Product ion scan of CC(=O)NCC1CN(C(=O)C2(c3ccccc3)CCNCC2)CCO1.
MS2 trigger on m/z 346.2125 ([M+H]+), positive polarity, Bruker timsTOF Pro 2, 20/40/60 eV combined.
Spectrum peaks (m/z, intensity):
mz_values = [91.054, 100.076, 105.070, 117.103, 131.086, 159.113, 160.113, 188.108, 346.213]
intensity_values = [5, 21, 3, 3, 4, 100, 59, 34, 9]
Ion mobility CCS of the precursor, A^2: 176.9
